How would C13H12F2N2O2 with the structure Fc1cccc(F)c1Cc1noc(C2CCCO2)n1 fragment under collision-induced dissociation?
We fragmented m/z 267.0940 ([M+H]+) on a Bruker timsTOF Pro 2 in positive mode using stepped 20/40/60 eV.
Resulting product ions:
big peaks at m/z 71.0497 127.0364 267.0945.
mid-size peaks at m/z 101.0202 107.0301 169.0578 197.0530.
small peaks at m/z 129.0390 142.0466.
CCS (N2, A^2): 153.3
